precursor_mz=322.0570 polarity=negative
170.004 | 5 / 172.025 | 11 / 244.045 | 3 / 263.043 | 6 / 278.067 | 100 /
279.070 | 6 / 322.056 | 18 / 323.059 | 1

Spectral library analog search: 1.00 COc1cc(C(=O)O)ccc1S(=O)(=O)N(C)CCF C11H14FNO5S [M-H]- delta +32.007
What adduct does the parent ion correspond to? [M-H]-
Neutral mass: 323.0639
Formulas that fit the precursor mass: C9H18N5O2PS2 (+1.0 ppm), C12H15F2NO5S (+1.2 ppm), C10H9N7O6 (+8.8 ppm); 73 CHNOPSFCl formulas within 10 ppm
Deduce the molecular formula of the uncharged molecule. C12H15F2NO5S
Assigned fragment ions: 278.067 C11H14F2NO3S-; 244.045 C10H11FNO3S-; 172.025 C4H8F2NO2S-
Precursor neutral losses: CO2 (carbon dioxide) to 278.067
Write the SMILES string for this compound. CCN(CC(F)F)S(=O)(=O)c1ccc(C(=O)O)cc1OC
Which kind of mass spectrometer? Bruker timsTOF Pro 2
CE: 20 eV
Collision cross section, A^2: 171.5
